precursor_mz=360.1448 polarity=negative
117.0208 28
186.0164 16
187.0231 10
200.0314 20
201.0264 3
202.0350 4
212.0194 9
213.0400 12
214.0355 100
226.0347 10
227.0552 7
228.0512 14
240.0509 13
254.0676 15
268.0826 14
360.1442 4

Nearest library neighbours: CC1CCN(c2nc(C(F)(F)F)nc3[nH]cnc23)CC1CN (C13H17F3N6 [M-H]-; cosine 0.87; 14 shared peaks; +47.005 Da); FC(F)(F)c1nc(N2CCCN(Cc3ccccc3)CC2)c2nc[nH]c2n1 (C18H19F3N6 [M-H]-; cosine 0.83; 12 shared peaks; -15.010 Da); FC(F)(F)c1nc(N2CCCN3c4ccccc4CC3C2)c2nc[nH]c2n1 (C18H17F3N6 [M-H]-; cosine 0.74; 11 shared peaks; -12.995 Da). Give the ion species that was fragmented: [M-H]-. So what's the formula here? C18H18F3N5. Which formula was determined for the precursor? C18H17F3N5-. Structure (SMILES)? FC(F)(F)c1nc(N2CCC(Cc3ccccc3)CC2)c2nc[nH]c2n1. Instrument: Bruker timsTOF Pro 2. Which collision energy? 60 eV. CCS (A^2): 187.4.
